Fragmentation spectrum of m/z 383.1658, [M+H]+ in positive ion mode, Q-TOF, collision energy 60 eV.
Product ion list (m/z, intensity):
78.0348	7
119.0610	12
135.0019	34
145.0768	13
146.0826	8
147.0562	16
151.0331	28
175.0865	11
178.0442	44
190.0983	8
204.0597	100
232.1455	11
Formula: C19H22N6OS
Smiles: CCCNC(=O)c1ccc(N2CCN(c3ncnc4sccc34)CC2)nc1
